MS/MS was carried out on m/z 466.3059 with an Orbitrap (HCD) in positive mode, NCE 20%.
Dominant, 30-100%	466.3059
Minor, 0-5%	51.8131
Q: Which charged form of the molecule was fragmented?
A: [M+H]+
Q: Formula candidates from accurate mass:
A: C25H43ClF3NO (+0.2 ppm), C16H39F4N9S (+0.2 ppm), C28H39N3O3 (-1.1 ppm), C21H36FN9O2 (+2.2 ppm), C24H35N9O (+4.7 ppm); 31 CHNOPSFCl formulas within 5 ppm
Q: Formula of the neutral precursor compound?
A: C28H39N3O3
Q: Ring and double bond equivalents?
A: 11
